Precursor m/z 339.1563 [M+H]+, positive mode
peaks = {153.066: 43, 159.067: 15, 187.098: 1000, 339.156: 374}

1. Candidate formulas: C17H18N6O2 (-0.3 ppm), C19H21F3O2 (-1.0 ppm), C9H20ClFN10O (-1.1 ppm), C11H23ClF4N4O (-1.9 ppm), C14H19FN6O3 (-3.7 ppm); 27 CHNOPSFCl formulas within 5 ppm
2. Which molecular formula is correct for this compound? C17H18N6O2
3. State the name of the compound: 4-((1-(7H-Pyrrolo[2,3-d]pyrimidin-4-yl)pyrrolidin-3-yl)oxy)-N-methylpicolinamide
4. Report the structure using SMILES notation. CNC(=O)c1cc(OC2CCN(c3ncnc4[nH]ccc34)C2)ccn1
5. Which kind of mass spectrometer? Orbitrap ID-X
6. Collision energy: NCE 20%
